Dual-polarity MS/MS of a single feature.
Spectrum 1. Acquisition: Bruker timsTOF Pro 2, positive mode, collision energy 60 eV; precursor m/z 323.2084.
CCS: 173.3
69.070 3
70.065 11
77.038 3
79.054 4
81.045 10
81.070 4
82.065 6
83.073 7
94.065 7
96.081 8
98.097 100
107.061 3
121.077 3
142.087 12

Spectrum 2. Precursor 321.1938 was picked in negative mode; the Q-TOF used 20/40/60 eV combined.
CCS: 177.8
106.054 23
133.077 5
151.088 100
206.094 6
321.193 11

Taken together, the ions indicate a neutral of 322.2011 from 323.2084 as [M+H]+, 322.2011 from 321.1938 as [M-H]-.
1. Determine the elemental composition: C16H26N4O3
2. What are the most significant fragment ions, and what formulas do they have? from the [M-H]- precursor, 206.094 C10H12N3O2-, 151.088 C8H11N2O-, 133.077 C8H9N2-, 106.054 C6H6N2-
3. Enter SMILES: CC(O)C1CCCN1C(=O)NCC1CCCOC1c1cn[nH]c1
4. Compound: (2R)-2-(1-hydroxyethyl)-N-{[(2RS,3SR)-2-(1H-pyrazol-4-yl)oxan-3-yl]methyl}pyrrolidine-1-carboxamide
